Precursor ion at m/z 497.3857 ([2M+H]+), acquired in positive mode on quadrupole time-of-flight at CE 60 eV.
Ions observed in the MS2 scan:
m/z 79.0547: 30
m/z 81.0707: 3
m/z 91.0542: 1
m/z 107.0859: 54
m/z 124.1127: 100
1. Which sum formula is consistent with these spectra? C15H24N2O
2. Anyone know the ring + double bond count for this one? 5
3. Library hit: 1-(1-ethylcyclobutyl)-3-{tricyclo[3.2.1.0,2,4]octan-3-yl}urea
4. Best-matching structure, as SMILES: CCC1(NC(=O)NC2C3C4CCC(C4)C23)CCC1
